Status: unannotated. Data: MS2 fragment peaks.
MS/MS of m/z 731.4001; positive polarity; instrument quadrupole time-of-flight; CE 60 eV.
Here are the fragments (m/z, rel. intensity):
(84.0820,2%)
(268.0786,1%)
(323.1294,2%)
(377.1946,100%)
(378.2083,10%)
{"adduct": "[2M+Na]+", "fragments": "377.1946 C20H26N4NaO2+", "formula": "C20H26N4O2", "groups": "amide, methoxy, benzene ring, pyrrolidine", "name": "4-[(3S,4S)-4-methoxy-1-[1-(3-methylphenyl)cyclopentanecarbonyl]pyrrolidin-3-yl]-1H-1,2,3-triazole", "smiles": "COC1CN(C(=O)C2(c3cccc(C)c3)CCCC2)CC1c1c[nH]nn1"}
